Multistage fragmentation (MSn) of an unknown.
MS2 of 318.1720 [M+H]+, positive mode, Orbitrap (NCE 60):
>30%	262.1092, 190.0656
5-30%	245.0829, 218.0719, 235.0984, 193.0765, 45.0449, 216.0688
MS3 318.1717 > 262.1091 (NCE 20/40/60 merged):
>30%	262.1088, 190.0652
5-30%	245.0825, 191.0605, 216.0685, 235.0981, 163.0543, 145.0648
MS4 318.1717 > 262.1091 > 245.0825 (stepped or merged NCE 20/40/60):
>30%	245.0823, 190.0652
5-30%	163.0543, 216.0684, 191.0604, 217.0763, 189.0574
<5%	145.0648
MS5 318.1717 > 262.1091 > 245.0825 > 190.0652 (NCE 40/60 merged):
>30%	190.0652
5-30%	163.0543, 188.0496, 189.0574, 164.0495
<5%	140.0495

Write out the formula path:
C19H20N5+ -(C4H8)-> C15H12N5+ -(H3N)-> C15H9N4+ -(CHN3)-> C14H8N+
1. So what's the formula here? C19H19N5
2. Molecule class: Benzenoids > Naphthalenes
3. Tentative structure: CC(C)(C)n1nc(-c2cccc3ccccc23)c2c(N)ncnc21
